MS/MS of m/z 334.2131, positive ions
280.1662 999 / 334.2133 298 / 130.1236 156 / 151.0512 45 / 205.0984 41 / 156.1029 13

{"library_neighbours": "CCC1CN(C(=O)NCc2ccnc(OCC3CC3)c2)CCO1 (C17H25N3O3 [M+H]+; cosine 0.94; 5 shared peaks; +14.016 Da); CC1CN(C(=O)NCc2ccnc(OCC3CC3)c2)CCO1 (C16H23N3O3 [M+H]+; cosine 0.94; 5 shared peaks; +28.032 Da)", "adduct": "[M+H]+", "neutral_mass": "333.2052", "candidate_formulas": "C18H27N3O3 (+1.7 ppm), C17H32ClNO3 (-3.7 ppm), C16H26F3N3O (+9.1 ppm), C14H23N9O (+9.8 ppm); 18 CHNOPSFCl formulas within 10 ppm", "formula": "C18H27N3O3", "smiles": "CCCC1CN(C(=O)NCc2ccnc(OCC3CC3)c2)CCO1", "instrument": "Bruker timsTOF Pro 2", "collision_energy": "20 eV", "ccs": "189.8"}
